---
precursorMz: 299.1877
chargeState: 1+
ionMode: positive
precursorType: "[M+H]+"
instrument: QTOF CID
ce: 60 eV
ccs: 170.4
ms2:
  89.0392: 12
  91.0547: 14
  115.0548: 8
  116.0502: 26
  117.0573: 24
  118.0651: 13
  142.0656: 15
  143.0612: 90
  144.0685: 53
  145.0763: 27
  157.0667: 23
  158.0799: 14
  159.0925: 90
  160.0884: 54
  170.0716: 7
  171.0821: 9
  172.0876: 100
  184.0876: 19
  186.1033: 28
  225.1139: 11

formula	C17H22N4O
fragments	225.1139 C13H13N4+, 186.1033 C11H12N3+, 184.0876 C11H10N3+, 172.0876 C10H10N3+, 160.0884 C9H10N3+, 145.0763 C9H9N2+, 144.0685 C9H8N2+, 143.0612 C9H7N2+
smiles	Cc1ccc2ncnc(N3CCNC(=O)C3CC(C)C)c2c1
